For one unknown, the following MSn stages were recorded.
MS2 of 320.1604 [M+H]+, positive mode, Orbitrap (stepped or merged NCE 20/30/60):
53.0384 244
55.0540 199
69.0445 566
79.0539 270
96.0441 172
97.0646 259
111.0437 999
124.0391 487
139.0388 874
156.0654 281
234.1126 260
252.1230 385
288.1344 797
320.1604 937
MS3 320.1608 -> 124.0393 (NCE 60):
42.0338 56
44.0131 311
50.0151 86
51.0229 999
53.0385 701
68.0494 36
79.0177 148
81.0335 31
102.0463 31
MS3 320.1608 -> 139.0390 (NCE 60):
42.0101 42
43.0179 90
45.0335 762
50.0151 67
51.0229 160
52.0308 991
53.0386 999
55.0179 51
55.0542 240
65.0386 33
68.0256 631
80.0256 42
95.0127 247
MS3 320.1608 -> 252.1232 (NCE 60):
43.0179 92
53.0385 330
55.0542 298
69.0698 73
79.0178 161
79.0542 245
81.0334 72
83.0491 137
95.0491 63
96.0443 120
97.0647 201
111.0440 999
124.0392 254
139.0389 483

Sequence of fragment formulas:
C16H22N3O4+ -(C10H16N2O2)-> C6H6NO2+
C16H22N3O4+ -(C9H15N3O)-> C7H7O3+
C16H22N3O4+ -(C3H4N2)-> C13H18NO4+
Molecular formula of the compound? C16H21N3O4
Predicted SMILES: COCc1ccc(C(=O)NC2CC(Cn3ccnc3)CC2O)o1
